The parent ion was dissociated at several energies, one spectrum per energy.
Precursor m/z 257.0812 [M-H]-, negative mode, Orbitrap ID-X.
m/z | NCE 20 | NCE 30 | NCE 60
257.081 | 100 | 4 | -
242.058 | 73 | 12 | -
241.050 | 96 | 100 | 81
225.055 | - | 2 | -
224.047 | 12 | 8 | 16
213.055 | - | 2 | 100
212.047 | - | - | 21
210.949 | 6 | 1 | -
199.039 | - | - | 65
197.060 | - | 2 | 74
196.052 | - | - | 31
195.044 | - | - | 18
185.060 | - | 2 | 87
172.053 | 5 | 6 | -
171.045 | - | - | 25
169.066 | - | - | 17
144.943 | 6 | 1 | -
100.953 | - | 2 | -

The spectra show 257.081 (C15H13O4-) as the strongest signal at low energy, with 213.055 (C13H9O3-) taking its place at high energy.
Fragments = 242.058 C14H10O4-, 241.050 C14H9O4-, 224.047 C14H8O3-, 213.055 C13H9O3-, 197.060 C13H9O2-, 196.052 C13H8O2-, 195.044 C13H7O2-
Formula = C15H14O4
Np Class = Shikimates and Phenylpropanoids > Stilbenoids > Monomeric stilbenes
Smiles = C(=Cc1cc(O)cc(O)c1)c1ccc(OC)c(O)c1
Name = Rhapontigenin
